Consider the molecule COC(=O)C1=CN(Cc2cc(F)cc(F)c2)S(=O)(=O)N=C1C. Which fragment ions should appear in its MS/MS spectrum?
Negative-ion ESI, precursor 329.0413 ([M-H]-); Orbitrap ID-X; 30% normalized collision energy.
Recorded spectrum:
63.9619 8
94.9802 20
109.9912 56
113.0203 100
123.0195 15
123.0557 9
124.0399 8
138.0429 77
151.0505 9
171.9943 14
190.0471 10
192.0624 17
200.9969 35
202.0050 13
205.0576 29
233.0526 31
250.0566 10
265.0790 31
287.0305 9
329.0412 96
